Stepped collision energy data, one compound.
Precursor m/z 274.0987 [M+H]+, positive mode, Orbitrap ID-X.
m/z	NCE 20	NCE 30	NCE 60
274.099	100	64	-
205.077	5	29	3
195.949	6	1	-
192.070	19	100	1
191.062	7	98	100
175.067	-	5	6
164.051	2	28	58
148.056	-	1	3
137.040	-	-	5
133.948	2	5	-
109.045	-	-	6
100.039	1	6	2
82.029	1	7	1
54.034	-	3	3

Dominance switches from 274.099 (C14H13FN3O2+) to 191.062 (C10H8FN2O+) across the collision energy range.
1. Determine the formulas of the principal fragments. 205.077 C11H10FN2O+, 192.070 C10H9FN2O+, 191.062 C10H8FN2O+, 164.051 C9H7FNO+
2. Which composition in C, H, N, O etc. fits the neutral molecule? C14H12FN3O2
3. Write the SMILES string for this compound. Cn1nccc1-c1ccc(F)cc1OCc1ccon1
